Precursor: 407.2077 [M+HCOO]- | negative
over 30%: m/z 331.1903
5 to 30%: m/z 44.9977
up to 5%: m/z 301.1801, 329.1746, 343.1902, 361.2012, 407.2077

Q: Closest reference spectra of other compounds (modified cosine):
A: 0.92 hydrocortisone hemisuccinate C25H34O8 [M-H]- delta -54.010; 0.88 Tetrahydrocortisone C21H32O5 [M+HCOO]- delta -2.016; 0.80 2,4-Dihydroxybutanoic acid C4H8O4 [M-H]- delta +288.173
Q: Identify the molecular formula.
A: C21H30O5
Q: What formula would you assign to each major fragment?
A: 331.1903 C20H27O4-; 329.1746 C20H25O4-
Q: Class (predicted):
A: Steroids and steroid derivatives / Hydroxysteroids
Q: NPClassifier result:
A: Terpenoids / Steroids
Q: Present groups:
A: ketone, alcohol, steroid-type tetracycle
Q: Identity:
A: hydrocortisone
Q: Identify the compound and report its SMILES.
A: CC12CCC(=O)C=C1CCC1C2C(O)CC2(C)C1CCC2(O)C(=O)CO
Q: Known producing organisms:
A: Homo sapiens
Q: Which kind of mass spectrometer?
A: Orbitrap ID-X
Q: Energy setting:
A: NCE 20%
